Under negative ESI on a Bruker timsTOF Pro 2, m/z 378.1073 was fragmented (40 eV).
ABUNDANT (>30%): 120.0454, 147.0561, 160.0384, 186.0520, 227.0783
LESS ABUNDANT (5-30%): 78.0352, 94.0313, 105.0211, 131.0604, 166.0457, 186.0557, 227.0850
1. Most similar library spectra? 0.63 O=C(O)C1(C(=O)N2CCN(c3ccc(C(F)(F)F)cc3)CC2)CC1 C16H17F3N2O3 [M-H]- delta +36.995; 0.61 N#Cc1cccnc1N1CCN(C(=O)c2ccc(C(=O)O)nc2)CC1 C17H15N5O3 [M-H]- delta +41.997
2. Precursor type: [M-H]-
3. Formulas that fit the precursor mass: C18H16F3N3O3 (+0.5 ppm), C18H22ClN3O2S (+6.5 ppm), C17H24Cl2FNO3 (+7.5 ppm), C14H23Cl2N5O3 (-8.5 ppm); 126 CHNOPSFCl formulas within 10 ppm
4. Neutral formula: C18H16F3N3O3
5. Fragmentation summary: 186.0520 C9H7F3N-, 160.0384 C7H5F3N-, 147.0561 C8H7N2O-
6. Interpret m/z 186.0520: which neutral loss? C9H8N2O3
7. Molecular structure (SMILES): O=C(O)c1ccc(C(=O)N2CCN(c3ccc(C(F)(F)F)cc3)CC2)cn1
